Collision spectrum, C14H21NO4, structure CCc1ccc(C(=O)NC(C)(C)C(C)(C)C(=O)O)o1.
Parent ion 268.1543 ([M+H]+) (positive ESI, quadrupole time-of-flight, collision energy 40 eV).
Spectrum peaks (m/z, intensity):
83.0860[4] <C6H11+>
97.0656[7] <C6H9O+>
101.0972[3] <C6H13O+>
123.0449[100] <C7H7O2+>
140.0716[23] <C7H10NO2+>
